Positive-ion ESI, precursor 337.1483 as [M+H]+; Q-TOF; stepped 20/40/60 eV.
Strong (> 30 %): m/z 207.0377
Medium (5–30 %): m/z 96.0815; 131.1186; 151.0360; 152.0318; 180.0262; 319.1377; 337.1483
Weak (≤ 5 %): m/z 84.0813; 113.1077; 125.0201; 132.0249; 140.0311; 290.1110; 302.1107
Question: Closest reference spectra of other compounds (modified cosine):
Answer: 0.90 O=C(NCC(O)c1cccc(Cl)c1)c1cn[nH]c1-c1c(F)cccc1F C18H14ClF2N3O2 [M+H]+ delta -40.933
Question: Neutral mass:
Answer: 336.1398
Question: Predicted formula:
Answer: C16H18F2N4O2
Question: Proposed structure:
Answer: NCC1(O)CCN(C(=O)c2c[nH]nc2-c2c(F)cccc2F)CC1
Question: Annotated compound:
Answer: 4-(aminomethyl)-1-[3-(2,6-difluorophenyl)-1H-pyrazole-4-carbonyl]piperidin-4-ol
